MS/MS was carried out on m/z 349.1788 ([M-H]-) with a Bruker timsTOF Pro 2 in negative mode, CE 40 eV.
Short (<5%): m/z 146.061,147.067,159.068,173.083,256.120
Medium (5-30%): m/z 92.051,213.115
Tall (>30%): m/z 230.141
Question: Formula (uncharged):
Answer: C19H22N6O
Question: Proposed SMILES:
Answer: Cc1nc(N2CCC(NC(=O)Nc3ccccc3)CC2)c2cc[nH]c2n1
